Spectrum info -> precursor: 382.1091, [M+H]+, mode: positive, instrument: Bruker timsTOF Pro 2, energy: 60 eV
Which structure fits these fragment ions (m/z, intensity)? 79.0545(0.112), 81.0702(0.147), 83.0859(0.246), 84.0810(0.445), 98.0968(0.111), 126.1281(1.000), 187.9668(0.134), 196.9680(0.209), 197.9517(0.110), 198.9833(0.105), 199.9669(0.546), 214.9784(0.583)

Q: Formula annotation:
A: C18H21Cl2N3O2
Q: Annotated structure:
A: CCN(C(=O)Cn1cnc2c(Cl)cc(Cl)cc2c1=O)C1CCCCC1
Q: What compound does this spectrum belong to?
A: N-cyclohexyl-2-(6,8-dichloro-4-oxo-3,4-dihydroquinazolin-3-yl)-N-ethylacetamide
